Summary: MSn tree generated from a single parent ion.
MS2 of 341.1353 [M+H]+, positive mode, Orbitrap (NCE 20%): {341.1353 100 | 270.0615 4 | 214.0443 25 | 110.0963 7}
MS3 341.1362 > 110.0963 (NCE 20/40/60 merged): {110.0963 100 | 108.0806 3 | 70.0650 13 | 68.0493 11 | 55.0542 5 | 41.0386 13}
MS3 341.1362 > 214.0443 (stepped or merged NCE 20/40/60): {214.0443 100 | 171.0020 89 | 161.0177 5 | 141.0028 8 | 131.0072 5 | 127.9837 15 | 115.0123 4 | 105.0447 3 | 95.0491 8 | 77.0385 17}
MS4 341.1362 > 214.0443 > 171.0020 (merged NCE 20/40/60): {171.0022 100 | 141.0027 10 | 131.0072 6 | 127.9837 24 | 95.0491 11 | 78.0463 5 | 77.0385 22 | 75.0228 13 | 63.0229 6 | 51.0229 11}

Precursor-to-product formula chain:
C16H25N2O2S2+ -(C9H13NO2S2)-> C7H12N+
Question: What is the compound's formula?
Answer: C16H24N2O2S2
Question: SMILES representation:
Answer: C1CCCN1CC1CSCCCN1S(=O)(=O)c1ccccc1
Question: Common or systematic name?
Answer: 4-(Phenylsulfonyl)-3-(pyrrolidin-1-ylmethyl)-1,4-thiazepane
